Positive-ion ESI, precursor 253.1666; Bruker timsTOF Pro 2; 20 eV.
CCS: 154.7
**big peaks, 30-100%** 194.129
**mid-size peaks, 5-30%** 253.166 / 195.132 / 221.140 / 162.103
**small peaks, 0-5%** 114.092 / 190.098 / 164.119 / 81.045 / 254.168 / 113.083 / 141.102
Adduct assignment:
[M+H]+
Which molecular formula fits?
C12H20N4O2
Connectivity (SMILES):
CNC(=O)C1(COC)CCCN1Cc1cc[nH]n1
